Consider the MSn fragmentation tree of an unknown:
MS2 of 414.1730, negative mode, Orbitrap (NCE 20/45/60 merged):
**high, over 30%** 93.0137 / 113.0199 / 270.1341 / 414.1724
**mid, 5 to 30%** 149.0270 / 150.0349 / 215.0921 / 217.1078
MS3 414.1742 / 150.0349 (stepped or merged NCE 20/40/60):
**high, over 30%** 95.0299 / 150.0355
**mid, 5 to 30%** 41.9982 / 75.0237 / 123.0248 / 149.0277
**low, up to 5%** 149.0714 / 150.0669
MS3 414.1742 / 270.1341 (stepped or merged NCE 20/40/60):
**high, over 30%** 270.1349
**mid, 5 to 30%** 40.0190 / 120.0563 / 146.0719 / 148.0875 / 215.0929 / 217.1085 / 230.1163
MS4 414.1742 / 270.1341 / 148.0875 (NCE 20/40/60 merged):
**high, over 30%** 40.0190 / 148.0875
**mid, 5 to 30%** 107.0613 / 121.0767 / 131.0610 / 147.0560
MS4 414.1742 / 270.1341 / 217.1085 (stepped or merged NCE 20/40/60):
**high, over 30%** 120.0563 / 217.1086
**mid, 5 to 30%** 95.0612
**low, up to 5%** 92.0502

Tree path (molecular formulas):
C21H22F2N5O2-, minus C7H6F2O gives C14H16N5O-, minus C6H6N2O gives C8H10N3-
C21H22F2N5O2-, minus C7H6F2O gives C14H16N5O-, minus C3H3N gives C11H13N4O-
ADDUCT	[M-H]-
FORMULA	C21H23F2N5O2
SMILES	Cc1nn(-c2nc(=O)c(C)c(C)[nH]2)c(C)c1CCC(=O)NCc1c(F)cccc1F
